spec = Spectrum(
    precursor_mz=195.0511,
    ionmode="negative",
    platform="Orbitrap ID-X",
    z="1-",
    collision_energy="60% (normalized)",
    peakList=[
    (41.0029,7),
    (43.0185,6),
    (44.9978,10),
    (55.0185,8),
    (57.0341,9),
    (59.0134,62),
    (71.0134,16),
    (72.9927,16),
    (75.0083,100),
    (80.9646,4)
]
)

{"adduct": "[M-H]-", "candidate_formulas": "C6H12O7 (+0.4 ppm), C7H11ClF2N2 (+2.5 ppm), C7H16O2S2 (-4.1 ppm)", "formula": "C6H12O7", "diagnostic_ions": "59.0134 = acetate or sugar cross-ring ion", "groups": "carboxylic acid, alcohol", "name": "gluconic acid", "smiles": "O=C(O)C(O)C(O)C(O)C(O)CO", "reported_from": "Escherichia coli, Arabidopsis thaliana, among others"}
